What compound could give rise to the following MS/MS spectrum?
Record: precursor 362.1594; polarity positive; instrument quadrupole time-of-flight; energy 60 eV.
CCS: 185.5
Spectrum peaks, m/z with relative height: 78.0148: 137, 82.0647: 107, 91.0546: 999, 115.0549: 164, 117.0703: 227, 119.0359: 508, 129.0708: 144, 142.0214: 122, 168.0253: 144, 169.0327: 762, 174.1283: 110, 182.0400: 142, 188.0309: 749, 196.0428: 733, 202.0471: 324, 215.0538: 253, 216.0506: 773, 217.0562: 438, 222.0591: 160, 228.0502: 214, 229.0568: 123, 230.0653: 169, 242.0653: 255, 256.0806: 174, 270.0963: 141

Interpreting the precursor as [M+H]+ gives M = 362.1594 - 1.0073, i.e. 361.1521 Da.
Within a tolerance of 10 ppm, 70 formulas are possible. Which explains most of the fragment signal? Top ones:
C13H24FN7S2 +0.7 ppm, 89%
C18H18F3N5 +1.9 ppm, 100%
C20H24FNO2S +2.6 ppm, 100%
C15H25ClFN5S +5.0 ppm, 85%
Candidate C18H18F3N5 preferred (+1.9 ppm, RDBE 11); candidates such as C20H24FNO2S achieve the same coverage only with more heteroatom kinds.
Assign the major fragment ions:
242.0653 C9H7F3N5+, loss of C9H12
216.0506 C7H5F3N5+, loss of C11H14
215.0538 C8H6F3N4+, loss of C10H13N
196.0428 C7H4F2N5+, loss of C11H15F
169.0327 C6H3F2N4+, loss of C12H16FN
119.0359 C5H3N4+, loss of C13H16F3N
91.0546 C7H7+, loss of C11H12F3N5; benzyl/tropylium
Substructure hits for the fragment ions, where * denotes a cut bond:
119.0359 *c1nc(*)c2nc[nH]c2n1
91.0546 *Cc1ccccc1
Output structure FC(F)(F)c1nc(N2CCC(Cc3ccccc3)CC2)c2nc[nH]c2n1, formula C18H18F3N5.
